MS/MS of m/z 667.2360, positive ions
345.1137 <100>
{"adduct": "[2M+Na]+", "formula": "C15H16F2N4O2", "rdbe": "9", "instrument": "Bruker timsTOF Pro 2", "collision_energy": "20 eV", "ccs": "239.5"}
